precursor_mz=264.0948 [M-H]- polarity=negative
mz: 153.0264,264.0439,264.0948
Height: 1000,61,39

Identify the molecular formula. C13H13F2N3O. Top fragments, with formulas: 153.0264 C7H3F2N2-. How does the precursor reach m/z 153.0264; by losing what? C6H9NO. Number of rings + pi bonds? 8. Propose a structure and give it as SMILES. c12cc(F)c(F)cc1n(CCC(=O)NC1CC1)cn2. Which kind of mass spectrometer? Orbitrap ID-X. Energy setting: NCE 20.
